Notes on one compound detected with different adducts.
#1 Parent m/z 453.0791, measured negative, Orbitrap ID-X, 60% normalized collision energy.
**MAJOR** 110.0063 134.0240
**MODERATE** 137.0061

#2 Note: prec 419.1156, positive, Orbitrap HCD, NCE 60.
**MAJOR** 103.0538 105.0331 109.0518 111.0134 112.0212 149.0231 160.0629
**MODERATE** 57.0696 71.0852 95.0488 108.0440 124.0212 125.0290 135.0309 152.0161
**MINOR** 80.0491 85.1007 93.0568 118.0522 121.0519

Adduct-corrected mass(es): 418.1097 from 453.0791 as [M+Cl]-, 418.1083 from 419.1156 as [M+H]+.
Formula	C22H18N4O3S
Fragments	from the [M+H]+ precursor, 160.0629 C9H8N2O+; 124.0212 C6H6NS+; 112.0212 C5H6NS+; 111.0134 C5H5NS+; 105.0331 C7H5O+
Smiles	O=C(CSc1ccncc1)Nc1ccc(OCc2nnc(-c3ccccc3)o2)cc1
Name	N-{4-[(5-PHENYL-1,3,4-OXADIAZOL-2-YL)METHOXY]PHENYL}-2-(PYRIDIN-4-YLSULFANYL)ACETAMIDE
